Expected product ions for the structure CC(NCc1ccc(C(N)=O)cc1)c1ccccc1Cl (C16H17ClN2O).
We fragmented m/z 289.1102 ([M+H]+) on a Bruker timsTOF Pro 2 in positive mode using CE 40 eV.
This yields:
**strong (over 30%)** 103.055 [C8H7+], 134.061 [C8H8NO+], 139.031 [C8H8Cl+]
**medium (5 to 30%)** 77.039 [C6H5+], 91.054 [C7H7+], 106.065 [C7H8N+], 151.088
Ion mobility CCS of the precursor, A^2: 170.1
